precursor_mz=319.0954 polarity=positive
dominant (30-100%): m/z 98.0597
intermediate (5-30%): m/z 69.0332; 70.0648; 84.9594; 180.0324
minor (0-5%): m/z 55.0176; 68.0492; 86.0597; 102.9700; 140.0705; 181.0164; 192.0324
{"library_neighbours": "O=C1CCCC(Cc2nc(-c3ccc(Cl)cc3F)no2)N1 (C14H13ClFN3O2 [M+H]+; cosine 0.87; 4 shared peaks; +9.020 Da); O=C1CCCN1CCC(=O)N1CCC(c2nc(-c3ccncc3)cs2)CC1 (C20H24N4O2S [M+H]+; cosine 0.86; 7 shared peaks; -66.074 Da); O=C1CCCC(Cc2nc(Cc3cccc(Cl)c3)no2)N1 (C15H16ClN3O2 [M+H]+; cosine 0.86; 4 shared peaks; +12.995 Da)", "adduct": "[M+H]+", "formula": "C15H15ClN4O2", "precursor_ion": "C15H16ClN4O2+", "fragments": "180.0324 C8H7ClN3+, 98.0597 C5H8NO+, 70.0648 C4H8N+, 69.0332 C4H5O+", "smiles": "O=C(CCN1CCCC1=O)Nc1ccc2cc(Cl)cnc2n1", "instrument": "Orbitrap ID-X", "collision_energy": "60% (normalized)"}
